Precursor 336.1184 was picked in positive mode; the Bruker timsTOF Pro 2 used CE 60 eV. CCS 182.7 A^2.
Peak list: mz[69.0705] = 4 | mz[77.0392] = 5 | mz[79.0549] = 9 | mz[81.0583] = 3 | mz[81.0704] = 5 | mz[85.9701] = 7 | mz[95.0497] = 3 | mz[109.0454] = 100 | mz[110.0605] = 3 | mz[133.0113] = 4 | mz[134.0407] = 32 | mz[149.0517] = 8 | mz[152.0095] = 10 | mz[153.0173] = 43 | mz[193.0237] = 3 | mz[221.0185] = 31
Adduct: [M+H]+
Neutral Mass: 335.1104
Precursor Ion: C16H19FN3O2S+
Fragments: 221.0185 C10H6FN2OS+; 109.0454 C7H6F+; 81.0704 C6H9+; 69.0705 C5H9+
Diagnostic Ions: 109.0454 = fluorobenzyl
Formula: C16H18FN3O2S
Rdbe: 9
Groups: alcohol; urea; benzene ring; thiazole; aryl fluoride
Smiles: CC(C)(O)C1CN(C(=O)Nc2ncc(-c3ccccc3F)s2)C1
Name: N-[5-(2-fluorophenyl)-1,3-thiazol-2-yl]-3-(2-hydroxypropan-2-yl)azetidine-1-carboxamide
